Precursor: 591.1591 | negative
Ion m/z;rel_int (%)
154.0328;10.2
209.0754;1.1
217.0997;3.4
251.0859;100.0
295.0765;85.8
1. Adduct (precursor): [2M-H]-
2. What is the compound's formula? C13H16N2O4S
3. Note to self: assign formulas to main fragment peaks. 251.0859 C12H15N2O2S-, 154.0328 C7H8NOS-
4. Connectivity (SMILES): CC(=O)NCc1ccc(C(=O)N2CCCC2C(=O)O)s1
5. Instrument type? Bruker timsTOF Pro 2
6. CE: 40 eV
7. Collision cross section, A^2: 221.9
